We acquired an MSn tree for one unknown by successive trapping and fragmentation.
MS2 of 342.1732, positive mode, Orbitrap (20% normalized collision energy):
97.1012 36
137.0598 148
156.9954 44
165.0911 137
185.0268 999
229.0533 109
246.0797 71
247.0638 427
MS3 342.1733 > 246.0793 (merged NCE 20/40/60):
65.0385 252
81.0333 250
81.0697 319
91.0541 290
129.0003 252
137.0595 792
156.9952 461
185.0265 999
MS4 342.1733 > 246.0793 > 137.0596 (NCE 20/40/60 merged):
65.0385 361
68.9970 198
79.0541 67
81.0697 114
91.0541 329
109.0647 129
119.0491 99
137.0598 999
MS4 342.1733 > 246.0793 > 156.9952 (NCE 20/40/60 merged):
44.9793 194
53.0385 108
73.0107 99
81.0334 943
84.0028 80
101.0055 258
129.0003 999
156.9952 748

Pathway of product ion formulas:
C17H28NO4S+ -(C7H12)-> C10H16NO4S+ -(C2H7NO2S)-> C8H9O2+
By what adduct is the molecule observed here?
[M+H]+
Empirical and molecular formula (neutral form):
C17H27NO4S
Report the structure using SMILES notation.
c1c(OCC)ccc(OCC)c1S(=O)(=O)NC1CCCCCC1
Structure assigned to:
N-cycloheptyl-2,5-diethoxybenzenesulfonamide
